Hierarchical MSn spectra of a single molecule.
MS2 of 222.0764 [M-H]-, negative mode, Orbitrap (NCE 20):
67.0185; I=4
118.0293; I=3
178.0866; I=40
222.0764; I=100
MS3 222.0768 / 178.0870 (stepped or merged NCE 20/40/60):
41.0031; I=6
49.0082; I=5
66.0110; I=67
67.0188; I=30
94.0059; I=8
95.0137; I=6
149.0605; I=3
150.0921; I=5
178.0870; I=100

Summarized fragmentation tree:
C11H12NO4-, minus CO2 gives C10H12NO2-
{"formula": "C11H13NO4", "smiles": "O=C(O)C1CCN(C(=O)c2ccco2)CC1"}
